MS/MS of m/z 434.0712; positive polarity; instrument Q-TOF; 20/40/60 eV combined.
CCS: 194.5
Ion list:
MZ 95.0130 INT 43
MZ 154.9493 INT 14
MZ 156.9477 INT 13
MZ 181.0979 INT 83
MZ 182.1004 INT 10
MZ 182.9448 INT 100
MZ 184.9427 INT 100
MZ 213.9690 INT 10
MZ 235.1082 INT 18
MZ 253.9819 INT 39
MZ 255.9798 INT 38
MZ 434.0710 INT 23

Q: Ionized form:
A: [M+H]+
Q: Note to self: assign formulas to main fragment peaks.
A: 182.9448 C7H4BrO+; 181.0979 C9H13N2O2+; 95.0130 C5H3O2+
Q: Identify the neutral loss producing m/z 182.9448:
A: C12H17N3O3
Q: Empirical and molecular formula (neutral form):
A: C19H20BrN3O4
Q: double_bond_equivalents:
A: 11
Q: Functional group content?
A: amide, benzene ring, piperazine, furan, aryl bromide
Q: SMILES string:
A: O=C(NCCC(=O)N1CCN(C(=O)c2ccoc2)CC1)c1ccc(Br)cc1
